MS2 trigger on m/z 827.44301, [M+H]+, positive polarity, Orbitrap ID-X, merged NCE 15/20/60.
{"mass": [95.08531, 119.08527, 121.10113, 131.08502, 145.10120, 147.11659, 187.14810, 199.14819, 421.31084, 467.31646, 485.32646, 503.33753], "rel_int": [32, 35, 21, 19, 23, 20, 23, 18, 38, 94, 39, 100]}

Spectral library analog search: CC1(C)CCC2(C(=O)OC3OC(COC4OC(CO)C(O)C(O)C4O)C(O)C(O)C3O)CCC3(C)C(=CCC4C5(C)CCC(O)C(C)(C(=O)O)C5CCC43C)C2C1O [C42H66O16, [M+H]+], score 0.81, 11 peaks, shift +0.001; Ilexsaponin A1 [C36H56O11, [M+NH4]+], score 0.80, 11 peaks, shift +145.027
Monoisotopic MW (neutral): 826.4351
Elemental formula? C42H66O16
Major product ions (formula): 503.33753 C30H47O6+, 485.32646 C30H45O5+, 467.31646 C30H43O4+, 421.31084 C29H41O2+, 119.08527 C9H11+
From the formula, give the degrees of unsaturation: 10
Proposed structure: CC1CCC2(C(=O)OC3OC(COC4OC(CO)C(O)C(O)C4O)C(O)C(O)C3O)CCC3(C)C(=CCC4C5(C)CCC(O)C(C)(C(=O)O)C5CCC43C)C2C1(C)O
